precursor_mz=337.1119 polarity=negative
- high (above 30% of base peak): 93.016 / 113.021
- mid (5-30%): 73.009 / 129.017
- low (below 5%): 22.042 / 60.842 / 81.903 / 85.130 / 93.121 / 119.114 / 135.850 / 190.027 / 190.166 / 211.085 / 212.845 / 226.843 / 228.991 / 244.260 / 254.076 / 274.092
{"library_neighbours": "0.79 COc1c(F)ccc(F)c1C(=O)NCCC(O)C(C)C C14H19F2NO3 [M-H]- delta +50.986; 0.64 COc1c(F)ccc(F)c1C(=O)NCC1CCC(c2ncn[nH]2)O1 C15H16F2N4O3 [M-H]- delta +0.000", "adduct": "[M-H]-", "neutral_mass": "338.1190", "formula": "C15H16F2N4O3", "precursor_ion": "C15H15F2N4O3-", "fragments": "129.017 C6H3F2O-, 113.021 C6H3F2-", "groups": "amide, methoxy, benzene ring, aryl fluoride", "smiles": "O=C(NCC1CCOC1c1ncn[nH]1)c1c(F)ccc(F)c1OC", "instrument": "Bruker timsTOF Pro 2", "collision_energy": "60 eV", "ccs": "178.4"}
